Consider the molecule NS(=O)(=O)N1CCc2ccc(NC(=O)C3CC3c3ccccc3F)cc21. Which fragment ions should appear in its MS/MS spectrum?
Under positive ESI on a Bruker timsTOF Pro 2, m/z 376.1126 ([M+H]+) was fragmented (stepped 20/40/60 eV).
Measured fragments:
{"mzs": [106.0656, 115.0548, 133.0768, 135.0612, 145.0454, 163.0560, 295.1251, 376.1134],
 "intensities": [25, 10, 57, 23, 34, 33, 100, 52]}
